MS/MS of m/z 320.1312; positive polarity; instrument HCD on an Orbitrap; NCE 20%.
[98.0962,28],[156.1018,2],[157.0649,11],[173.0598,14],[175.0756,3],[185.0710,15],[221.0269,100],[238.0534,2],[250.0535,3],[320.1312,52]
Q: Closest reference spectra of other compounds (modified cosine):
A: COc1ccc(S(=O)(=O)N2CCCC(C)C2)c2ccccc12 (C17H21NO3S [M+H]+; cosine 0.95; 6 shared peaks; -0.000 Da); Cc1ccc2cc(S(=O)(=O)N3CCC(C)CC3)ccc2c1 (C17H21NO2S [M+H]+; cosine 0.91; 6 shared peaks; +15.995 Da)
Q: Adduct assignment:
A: [M+H]+
Q: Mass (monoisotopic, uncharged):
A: 319.1242
Q: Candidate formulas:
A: C17H21NO3S (-0.9 ppm), C9H23ClFN5O2S (-1.8 ppm), C10H21N7OS2 (-3.1 ppm), C10H24ClFN3O3P (+3.6 ppm); 20 CHNOPSFCl formulas within 5 ppm
Q: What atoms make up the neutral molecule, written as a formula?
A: C17H21NO3S
